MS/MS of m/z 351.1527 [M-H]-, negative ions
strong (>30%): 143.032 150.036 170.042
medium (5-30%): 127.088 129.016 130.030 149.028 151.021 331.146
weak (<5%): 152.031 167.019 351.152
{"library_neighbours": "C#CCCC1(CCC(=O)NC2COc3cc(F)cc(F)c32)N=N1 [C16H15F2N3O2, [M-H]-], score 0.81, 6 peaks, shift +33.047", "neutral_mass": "352.1598", "formula": "C18H22F2N2O3", "rdbe": "8", "smiles": "CCCC(=O)N1CCC(C(=O)NC2COc3cc(F)cc(F)c32)CC1", "instrument": "Bruker timsTOF Pro 2", "collision_energy": "40 eV", "ccs": "183.4"}
